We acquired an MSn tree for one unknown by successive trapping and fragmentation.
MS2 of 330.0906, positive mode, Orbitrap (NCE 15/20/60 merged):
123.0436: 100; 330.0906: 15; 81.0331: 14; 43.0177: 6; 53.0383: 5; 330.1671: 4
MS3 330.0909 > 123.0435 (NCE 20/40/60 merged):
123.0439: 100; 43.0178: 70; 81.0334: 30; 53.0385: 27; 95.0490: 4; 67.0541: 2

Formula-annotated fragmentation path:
C16H16N3O3S+ -(C9H9N3OS)-> C7H7O2+
How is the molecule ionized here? [M+H]+. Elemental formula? C16H15N3O3S. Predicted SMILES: Cc1cc(C(=O)N2CC(c3nc(-c4ccsc4)no3)C2)c(C)o1.
